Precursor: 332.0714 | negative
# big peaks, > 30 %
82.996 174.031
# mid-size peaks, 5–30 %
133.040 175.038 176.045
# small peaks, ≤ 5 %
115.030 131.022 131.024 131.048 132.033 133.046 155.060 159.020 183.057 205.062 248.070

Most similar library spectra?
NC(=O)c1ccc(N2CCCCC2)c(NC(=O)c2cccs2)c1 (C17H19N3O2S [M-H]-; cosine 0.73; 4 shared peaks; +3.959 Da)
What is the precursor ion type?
[M-H]-
Neutral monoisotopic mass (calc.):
333.0783
Identify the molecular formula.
C15H15N3O4S
Annotation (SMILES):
C1(c2cccs2)C(C(=O)OCC)=C(C)Nc2[nH]c(=O)[nH]c(=O)c21
Instrument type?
Bruker timsTOF Pro 2
CE:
60 eV
Collision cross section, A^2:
171.4
